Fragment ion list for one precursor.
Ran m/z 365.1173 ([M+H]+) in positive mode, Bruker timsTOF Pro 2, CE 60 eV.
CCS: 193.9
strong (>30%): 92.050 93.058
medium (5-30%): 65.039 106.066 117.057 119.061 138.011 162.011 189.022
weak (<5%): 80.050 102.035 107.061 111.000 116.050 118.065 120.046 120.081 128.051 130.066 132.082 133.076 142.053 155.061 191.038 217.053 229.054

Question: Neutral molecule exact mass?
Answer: 364.1091
Question: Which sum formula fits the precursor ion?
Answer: C20H18ClN4O+
Question: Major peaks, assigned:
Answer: 189.022 C10H6ClN2+; 119.061 C7H7N2+; 117.057 C8H7N+; 93.058 C6H7N+; 92.050 C6H6N+
Question: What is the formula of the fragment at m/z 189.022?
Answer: C10H6ClN2+
Question: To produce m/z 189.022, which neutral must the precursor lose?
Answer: C10H12N2O
Question: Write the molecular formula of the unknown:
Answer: C20H17ClN4O
Question: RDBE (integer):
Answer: 14
Question: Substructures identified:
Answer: amide, benzene ring, pyridine, pyrimidine, aryl chloride
Question: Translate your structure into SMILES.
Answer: O=C(c1ccnc(-c2ccc(Cl)cc2)n1)N(Cc1cccnc1)C1CC1
